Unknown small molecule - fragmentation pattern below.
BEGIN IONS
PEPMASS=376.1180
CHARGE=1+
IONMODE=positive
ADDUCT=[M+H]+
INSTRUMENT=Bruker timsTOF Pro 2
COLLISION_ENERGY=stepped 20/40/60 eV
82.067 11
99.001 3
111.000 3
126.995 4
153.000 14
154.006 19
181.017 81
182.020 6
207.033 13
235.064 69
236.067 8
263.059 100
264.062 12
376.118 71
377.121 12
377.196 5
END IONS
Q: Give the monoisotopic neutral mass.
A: 375.1098
Q: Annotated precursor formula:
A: C17H19ClN5O3+
Q: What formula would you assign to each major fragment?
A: 263.059 C13H12ClN2O2+, 235.064 C12H12ClN2O+, 207.033 C10H8ClN2O+, 181.017 C8H6ClN2O+, 154.006 C7H5ClNO+
Q: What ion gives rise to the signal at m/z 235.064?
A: C12H12ClN2O+
Q: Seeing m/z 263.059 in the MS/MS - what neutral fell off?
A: C4H7N3O
Q: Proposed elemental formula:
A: C17H18ClN5O3
Q: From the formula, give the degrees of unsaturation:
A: 11
Q: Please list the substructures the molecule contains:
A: amide, aniline nitrogen, benzene ring, piperidine, aryl chloride
Q: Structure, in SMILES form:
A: CC(NC(=O)C1CCN(c2noc3ccc(Cl)cc23)CC1)c1ncon1
